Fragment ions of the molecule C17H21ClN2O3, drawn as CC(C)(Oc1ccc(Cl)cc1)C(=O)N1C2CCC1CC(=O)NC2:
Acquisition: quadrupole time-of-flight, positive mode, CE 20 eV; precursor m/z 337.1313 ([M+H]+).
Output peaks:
mz[337.134] = 3
mz[295.117] = 6
mz[209.129] = 100
mz[192.102] = 11
mz[191.118] = 19
mz[181.135] = 2
mz[167.118] = 44
mz[149.109] = 4
mz[139.123] = 12
mz[123.093] = 7
